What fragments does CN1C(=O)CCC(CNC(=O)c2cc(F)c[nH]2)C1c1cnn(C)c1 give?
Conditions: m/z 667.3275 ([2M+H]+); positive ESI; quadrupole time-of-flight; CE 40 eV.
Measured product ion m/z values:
133.0767	8
175.0875	3
194.1293	33
206.1292	100
334.1678	5
